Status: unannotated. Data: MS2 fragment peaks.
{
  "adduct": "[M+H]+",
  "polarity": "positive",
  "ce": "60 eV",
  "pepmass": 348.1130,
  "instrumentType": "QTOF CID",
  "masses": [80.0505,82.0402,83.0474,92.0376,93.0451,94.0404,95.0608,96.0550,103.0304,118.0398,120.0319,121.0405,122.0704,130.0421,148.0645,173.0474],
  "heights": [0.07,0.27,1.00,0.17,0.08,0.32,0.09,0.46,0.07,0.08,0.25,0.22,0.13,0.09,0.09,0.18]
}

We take [M+H]+, so the intact neutral weighs 348.1130 - 1.0073 = 347.1057 Da.
Accurate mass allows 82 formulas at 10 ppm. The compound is C15H17N5O3S (+1.5 ppm, 10 rings plus double bonds).
The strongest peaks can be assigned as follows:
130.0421 C4H8N3S+, loss of C11H10N2O3
122.0704 C6H8N3+, loss of C9H10N2O3S
121.0405 C6H5N2O+, loss of C9H13N3O2S
96.0550 C4H6N3+, loss of C11H12N2O3S
95.0608 C5H7N2+, loss of C10H11N3O3S
94.0404 C4H4N3+, loss of C11H14N2O3S
93.0451 C5H5N2+, loss of C10H13N3O3S
92.0376 C5H4N2+, loss of C10H14N3O3S
82.0402 C3H4N3+, loss of C12H14N2O3S
Possible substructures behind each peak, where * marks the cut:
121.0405 *c1cnc2onc(*)c2c1
96.0550 *Cn1nccc1N*
94.0404 *Cn1nccc1N*
82.0402 *Nc1ccnn1*
Matched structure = N-[1-(cyclopropylmethyl)-1H-pyrazol-5-yl]-3-ethyl-[1,2]oxazolo[5,4-b]pyridine-5-sulfonamide, C15H17N5O3S, CCc1noc2ncc(S(=O)(=O)Nc3ccnn3CC3CC3)cc12
